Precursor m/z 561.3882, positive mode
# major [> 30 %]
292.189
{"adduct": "[2M+Na]+", "formula": "C15H27NO3", "fragments": "292.189 C15H27NNaO3+", "instrument": "Bruker timsTOF Pro 2", "collision_energy": "stepped 20/40/60 eV", "ccs": "250.9"}
